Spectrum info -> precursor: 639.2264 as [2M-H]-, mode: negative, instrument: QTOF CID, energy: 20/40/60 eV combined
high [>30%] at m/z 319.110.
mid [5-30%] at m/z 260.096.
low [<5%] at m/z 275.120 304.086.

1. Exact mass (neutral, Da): 320.1172
2. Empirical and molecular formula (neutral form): C16H17FN2O4
3. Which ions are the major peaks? 319.110 C16H16FN2O4-
